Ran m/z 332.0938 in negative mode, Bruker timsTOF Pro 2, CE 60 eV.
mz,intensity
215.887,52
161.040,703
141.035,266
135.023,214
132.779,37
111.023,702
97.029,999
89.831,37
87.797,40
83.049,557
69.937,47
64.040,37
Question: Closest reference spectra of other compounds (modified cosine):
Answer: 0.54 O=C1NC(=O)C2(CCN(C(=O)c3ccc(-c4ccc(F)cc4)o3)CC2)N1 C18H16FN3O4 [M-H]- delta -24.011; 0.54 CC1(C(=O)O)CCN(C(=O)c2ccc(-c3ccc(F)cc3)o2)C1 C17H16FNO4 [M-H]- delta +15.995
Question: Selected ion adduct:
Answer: [M-H]-
Question: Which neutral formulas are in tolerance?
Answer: C10H24NO7PS (-0.1 ppm), C13H21ClN3O3P (+0.5 ppm), C17H16FNO5 (-0.5 ppm), C10H22ClFN3O4P (-2.9 ppm), C18H17F2NOS (+3.6 ppm); 71 CHNOPSFCl formulas within 10 ppm
Question: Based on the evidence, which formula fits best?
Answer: C17H16FNO5
Question: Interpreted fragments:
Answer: 141.035 C10H5O-, 135.023 C11H3-, 111.023 C9H3-, 97.029 C5H5O2-, 83.049 C5H7O-
Question: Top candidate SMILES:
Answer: C(=O)(NC1(CC(=O)O)CCOC1)c1ccc(-c2ccc(F)cc2)o1
